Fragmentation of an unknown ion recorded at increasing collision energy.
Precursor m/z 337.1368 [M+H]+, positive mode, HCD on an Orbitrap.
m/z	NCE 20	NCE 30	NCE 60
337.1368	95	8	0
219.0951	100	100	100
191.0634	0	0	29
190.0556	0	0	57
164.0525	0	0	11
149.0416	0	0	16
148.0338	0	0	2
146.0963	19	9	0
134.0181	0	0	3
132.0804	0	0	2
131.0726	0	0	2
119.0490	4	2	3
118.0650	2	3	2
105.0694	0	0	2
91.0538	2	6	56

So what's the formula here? C20H20N2OS. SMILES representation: C(C)N(C(=O)Cc1ccccc1)c1nc(-c2ccc(C)cc2)cs1.
